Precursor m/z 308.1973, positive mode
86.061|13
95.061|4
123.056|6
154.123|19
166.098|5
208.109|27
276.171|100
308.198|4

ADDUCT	[M+H]+
NEUTRAL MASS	307.1896
CANDIDATE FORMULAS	C9H25N9OS (-0.8 ppm), C16H25N3O3 (+1.4 ppm), C13H26FN3O4 (-2.3 ppm), C13H29N3O3S (-9.6 ppm); 14 CHNOPSFCl formulas within 10 ppm
FORMULA	C16H25N3O3
PRECURSOR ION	C16H26N3O3+
FRAGMENTS	276.171 C15H22N3O2+, 208.109 C10H14N3O2+, 154.123 C9H16NO+, 123.056 C6H7N2O+, 86.061 C4H8NO+
GROUPS	amide, methoxy, morpholine, pyrazole
SMILES	COC1CCCC1C1COCCN1C(=O)Cc1cnn(C)c1
INSTRUMENT	Bruker timsTOF Pro 2
COLLISION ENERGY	20 eV
CCS	170.6
